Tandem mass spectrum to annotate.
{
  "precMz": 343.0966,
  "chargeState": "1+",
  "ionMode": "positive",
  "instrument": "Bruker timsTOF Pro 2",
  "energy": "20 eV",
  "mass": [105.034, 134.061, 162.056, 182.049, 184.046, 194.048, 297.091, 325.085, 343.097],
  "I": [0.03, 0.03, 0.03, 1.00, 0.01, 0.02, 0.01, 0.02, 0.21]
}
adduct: [M+H]+
formula: C17H15ClN4O2
smiles: Cn1c(NC(=O)CNC(=O)c2ccccc2)nc2cc(Cl)ccc21
name: N-(5-chloro-1-methyl-1H-1,3-benzodiazol-2-yl)-2-(phenylformamido)acetamide
